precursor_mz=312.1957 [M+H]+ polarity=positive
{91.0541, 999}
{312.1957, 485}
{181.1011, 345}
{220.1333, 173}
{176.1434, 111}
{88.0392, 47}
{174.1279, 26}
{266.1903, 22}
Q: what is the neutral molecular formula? C20H25NO2. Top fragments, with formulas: 220.1333 C13H18NO2+; 181.1011 C14H13+; 91.0541 C7H7+. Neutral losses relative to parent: C7H8 (toluene) to 220.1333. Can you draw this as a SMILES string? CC(C)CC(C(=O)O)N(Cc1ccccc1)Cc1ccccc1. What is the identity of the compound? N,N-dibenzylleucine. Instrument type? Orbitrap ID-X. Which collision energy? NCE 20.
